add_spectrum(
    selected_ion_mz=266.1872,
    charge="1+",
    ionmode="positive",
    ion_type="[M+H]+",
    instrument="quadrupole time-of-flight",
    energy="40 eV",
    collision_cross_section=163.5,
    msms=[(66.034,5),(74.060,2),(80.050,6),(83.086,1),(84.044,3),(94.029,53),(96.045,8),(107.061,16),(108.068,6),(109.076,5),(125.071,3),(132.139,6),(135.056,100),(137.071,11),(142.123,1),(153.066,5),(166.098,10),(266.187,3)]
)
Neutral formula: C14H23N3O2
Proposed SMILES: Cc1ncc(C(=O)N(C)C(CO)C(C)(C)C)c(C)n1
Proposed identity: N-(1-hydroxy-3,3-dimethylbutan-2-yl)-N,2,4-trimethylpyrimidine-5-carboxamide
